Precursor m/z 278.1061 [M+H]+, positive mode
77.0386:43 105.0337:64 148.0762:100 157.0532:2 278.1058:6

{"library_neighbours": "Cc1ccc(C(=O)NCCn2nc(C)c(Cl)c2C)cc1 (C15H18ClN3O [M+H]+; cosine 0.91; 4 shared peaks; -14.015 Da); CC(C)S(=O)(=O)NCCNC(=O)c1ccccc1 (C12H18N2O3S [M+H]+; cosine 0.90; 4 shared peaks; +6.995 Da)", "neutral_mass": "277.0982", "formula": "C14H16ClN3O", "fragments": "148.0762 C9H10NO+; 105.0337 C7H5O+; 77.0386 C6H5+", "diagnostic_ions": "105.0337 = benzoyl, 77.0386 = phenyl", "smiles": "Cc1nn(CCNC(=O)c2ccccc2)c(C)c1Cl", "instrument": "Bruker timsTOF Pro 2", "collision_energy": "20/40/60 eV combined", "ccs": "163.1"}
